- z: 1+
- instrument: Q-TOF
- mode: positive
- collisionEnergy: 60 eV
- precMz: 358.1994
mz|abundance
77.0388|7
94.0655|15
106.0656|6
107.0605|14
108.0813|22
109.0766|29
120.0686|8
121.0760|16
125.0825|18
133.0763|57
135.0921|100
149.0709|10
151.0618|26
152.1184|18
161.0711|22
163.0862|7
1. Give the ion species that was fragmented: [M+H]+
2. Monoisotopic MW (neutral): 357.1913
3. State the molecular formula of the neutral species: C17H23N7O2
4. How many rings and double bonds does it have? 10
5. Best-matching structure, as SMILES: CCN1C(=O)CC(C(=O)Nc2nncn2C2CC2)C1c1cnn(C)c1C
